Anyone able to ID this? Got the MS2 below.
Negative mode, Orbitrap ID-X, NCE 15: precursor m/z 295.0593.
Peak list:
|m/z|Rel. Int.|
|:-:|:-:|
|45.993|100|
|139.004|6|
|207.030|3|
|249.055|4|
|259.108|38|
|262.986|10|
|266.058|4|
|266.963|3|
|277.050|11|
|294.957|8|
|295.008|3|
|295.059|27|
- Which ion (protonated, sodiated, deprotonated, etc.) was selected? [M+Cl]-
- Formula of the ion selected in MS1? C12H12ClN4O3-
- Elemental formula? C12H12N4O3
- Assigned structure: O=C(Cn1ccnc1[N+](=O)[O-])NCc1ccccc1
- Assigned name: Benznidazole
